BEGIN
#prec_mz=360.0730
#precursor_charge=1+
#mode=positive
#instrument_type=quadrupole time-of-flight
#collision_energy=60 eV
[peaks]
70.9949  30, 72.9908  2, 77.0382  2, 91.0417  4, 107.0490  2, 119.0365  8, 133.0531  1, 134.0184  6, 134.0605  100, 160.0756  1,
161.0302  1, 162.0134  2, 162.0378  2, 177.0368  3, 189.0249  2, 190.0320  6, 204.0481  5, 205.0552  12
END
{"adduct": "[M+H]+", "neutral_mass": "359.0650", "precursor_ion": "C18H18NO3S2+", "diagnostic_ions": "77.0382 = phenyl", "formula": "C18H17NO3S2", "rdbe": "11", "smiles": "COc1ccc(-c2nc(CS(=O)(=O)c3ccc(C)cc3)cs2)cc1"}
